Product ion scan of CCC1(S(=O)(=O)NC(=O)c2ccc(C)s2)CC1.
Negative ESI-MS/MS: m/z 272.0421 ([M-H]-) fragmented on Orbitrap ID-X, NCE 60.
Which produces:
41.998, 26 "CNO-"; 56.980, 10 "C2HS-"; 63.962, 4 "O2S-"; 96.003, 2 "C5H4S-"; 97.011, 100 "C5H5S-"
